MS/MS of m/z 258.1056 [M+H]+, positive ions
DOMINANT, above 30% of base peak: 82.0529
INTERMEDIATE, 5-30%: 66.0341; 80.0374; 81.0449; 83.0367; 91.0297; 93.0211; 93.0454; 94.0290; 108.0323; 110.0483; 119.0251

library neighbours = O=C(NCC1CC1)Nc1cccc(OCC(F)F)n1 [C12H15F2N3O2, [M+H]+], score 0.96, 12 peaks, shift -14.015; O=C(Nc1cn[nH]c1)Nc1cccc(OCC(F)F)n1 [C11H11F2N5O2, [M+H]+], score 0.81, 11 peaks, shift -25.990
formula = C11H13F2N3O2
precursor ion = C11H14F2N3O2+
fragments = 108.0323 C5H4N2O+, 93.0211 C5H3NO+, 82.0529 C4H6N2+, 81.0449 C4H5N2+, 66.0341 C4H4N+
smiles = C=CCNC(=O)Nc1cccc(OCC(F)F)n1
name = 1-[6-(2,2-difluoroethoxy)pyridin-2-yl]-3-(prop-2-en-1-yl)urea
instrument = Bruker timsTOF Pro 2
collision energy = 60 eV
ccs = 154.9
